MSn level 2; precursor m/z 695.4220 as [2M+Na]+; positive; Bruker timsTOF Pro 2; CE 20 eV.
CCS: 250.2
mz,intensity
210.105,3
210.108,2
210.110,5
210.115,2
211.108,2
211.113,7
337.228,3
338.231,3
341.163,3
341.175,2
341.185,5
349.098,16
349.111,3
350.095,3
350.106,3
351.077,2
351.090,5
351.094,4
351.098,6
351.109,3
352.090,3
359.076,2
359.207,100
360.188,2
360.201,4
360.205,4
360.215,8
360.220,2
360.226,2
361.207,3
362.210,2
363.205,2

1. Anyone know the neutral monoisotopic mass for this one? 336.2161
2. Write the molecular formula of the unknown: C17H28N4O3
3. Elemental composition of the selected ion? C34H56N8NaO6+
4. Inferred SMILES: COC1(CO)CCCN(C(=O)NCc2c(C3CCC3)cnn2C)C1
5. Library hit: N-[(4-cyclobutyl-1-methyl-1H-pyrazol-5-yl)methyl]-3-(hydroxymethyl)-3-methoxypiperidine-1-carboxamide
